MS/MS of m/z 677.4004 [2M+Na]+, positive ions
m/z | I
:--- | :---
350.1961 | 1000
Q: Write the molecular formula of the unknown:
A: C18H25N5O
Q: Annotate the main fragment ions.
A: 350.1961 C18H25N5NaO+
Q: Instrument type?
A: Bruker timsTOF Pro 2
Q: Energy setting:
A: 20 eV
Q: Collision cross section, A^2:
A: 266.2
